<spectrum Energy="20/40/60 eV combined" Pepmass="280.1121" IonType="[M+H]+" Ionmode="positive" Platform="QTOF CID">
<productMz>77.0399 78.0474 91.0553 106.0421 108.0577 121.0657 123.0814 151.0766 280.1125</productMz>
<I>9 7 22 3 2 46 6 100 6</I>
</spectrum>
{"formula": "C13H17N3O2S", "smiles": "CCc1nnc(NCc2cc(OC)ccc2OC)s1"}
